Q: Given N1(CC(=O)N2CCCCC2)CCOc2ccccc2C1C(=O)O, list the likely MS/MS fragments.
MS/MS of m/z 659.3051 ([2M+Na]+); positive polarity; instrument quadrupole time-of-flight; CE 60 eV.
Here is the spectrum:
    341.1469:100 <C17H22N2NaO4+>
    313.1525:37 <C16H22N2NaO3+>
    228.0637:31 <C11H11NNaO3+>
    269.1272:30 <C14H18N2NaO2+>
    184.0734:19 <C10H11NNaO+>
    279.1472:11 <C16H20N2NaO+>
    297.1571:10 <C16H22N2NaO2+>
    150.0885:8 <C7H13NNaO+>
    212.0710:8 <C13H10NO2+>
    295.1416:4 <C16H20N2NaO2+>
    108.0779:4 <C5H11NNa+>
